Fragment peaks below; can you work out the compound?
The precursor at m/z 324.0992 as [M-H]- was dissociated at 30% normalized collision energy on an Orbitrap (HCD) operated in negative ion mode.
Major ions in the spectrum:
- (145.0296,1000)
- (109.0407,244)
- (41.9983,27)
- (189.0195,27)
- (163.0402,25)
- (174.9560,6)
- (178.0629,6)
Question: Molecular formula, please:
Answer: C17H15N3O4
Question: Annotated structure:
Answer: Cc1ccc(=O)n(CCNC(=O)c2cc(=O)c3ccccc3o2)n1
